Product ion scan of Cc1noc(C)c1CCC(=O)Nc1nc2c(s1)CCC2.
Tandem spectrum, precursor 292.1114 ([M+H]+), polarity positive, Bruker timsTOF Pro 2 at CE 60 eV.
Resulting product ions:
LARGE, >30% | 99.0265,141.0484 [C6H9N2S+]
MEDIUM, 5-30% | 65.0390,68.0497 [C4H6N+],80.0495 [C5H6N+],82.0653 [C5H8N+],97.0109,110.0607 [C6H8NO+],113.0169 [C4H5N2S+],114.0375
SMALL, <5% | 81.0566 [C5H7N+],101.0220,139.0318 [C6H7N2S+]
